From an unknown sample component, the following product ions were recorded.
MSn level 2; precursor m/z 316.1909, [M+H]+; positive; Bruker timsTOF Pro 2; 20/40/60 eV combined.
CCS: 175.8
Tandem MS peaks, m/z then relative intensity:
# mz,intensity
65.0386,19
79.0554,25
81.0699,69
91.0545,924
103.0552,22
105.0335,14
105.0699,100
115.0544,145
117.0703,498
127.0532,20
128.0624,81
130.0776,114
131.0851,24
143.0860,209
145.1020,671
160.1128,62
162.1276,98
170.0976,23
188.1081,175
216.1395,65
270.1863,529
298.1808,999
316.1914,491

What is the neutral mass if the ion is [M+H]+? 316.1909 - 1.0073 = 315.1836 Da.
Against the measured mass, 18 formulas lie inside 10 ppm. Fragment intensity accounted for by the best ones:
C19H25NO3 +0.6 ppm, 100%
C13H26N5O2P +3.8 ppm, 88%
C12H22FN7O2 +5.5 ppm, 89%
C17H22FN5 -7.3 ppm, 76%
C15H21N7O +9.1 ppm, 89%
The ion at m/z 270.1863 discriminates the candidates: C19H25NO3 gives C18H24NO+, while C15H21N7O offers no subformula.
Fragment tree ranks C19H25NO3 first (+0.6 ppm, RDBE 8).
Top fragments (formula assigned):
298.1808 C19H24NO2+, loss of water (H2O)
270.1863 C18H24NO+, loss of formic acid (or H2O + CO) (CH2O2)
188.1081 C12H14NO+, loss of C7H12O2
145.1020 C11H13+, loss of C8H13NO3
143.0860 C11H11+, loss of C8H15NO3
130.0776 C10H10+, loss of C9H16NO3
117.0703 C9H9+, loss of C10H17NO3
115.0544 C9H7+, loss of C10H19NO3
91.0545 C7H7+, loss of C12H19NO3; benzyl/tropylium
Observed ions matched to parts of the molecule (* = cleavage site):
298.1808 *C(=O)C1CCC(C(=O)N2CCC(Cc3ccccc3)C2)CC1
270.1863 *C1CCC(C(=O)N2CCC(Cc3ccccc3)C2)CC1
188.1081 *C(=O)N1CCC(Cc2ccccc2)C1
145.1020 *CCC(C*)Cc1ccccc1
Assigned: (1r,4r)-4-(3-benzylpyrrolidine-1-carbonyl)cyclohexane-1-carboxylic acid / C19H25NO3 / O=C(O)C1CCC(C(=O)N2CCC(Cc3ccccc3)C2)CC1
